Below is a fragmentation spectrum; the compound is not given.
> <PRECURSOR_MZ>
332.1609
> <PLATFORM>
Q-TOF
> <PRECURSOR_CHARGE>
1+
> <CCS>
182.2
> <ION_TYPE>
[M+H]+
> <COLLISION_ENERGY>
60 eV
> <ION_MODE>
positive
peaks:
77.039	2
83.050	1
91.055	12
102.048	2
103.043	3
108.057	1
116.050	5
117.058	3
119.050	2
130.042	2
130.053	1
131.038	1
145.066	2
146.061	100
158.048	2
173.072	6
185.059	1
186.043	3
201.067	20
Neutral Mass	331.1532
Precursor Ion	C17H22N3O4+
Fragments	201.067 C11H9N2O2+; 186.043 C10H6N2O2+; 173.072 C10H9N2O+; 103.043 C7H5N+; 91.055 C7H7+
Diagnostic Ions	77.039 = phenyl
Formula	C17H21N3O4
Rdbe	9
Groups	amide, methoxy, benzene ring, pyrazole
Smiles	COc1ccc(-c2cc(C(=O)NC3COCCC3OC)[nH]n2)cc1
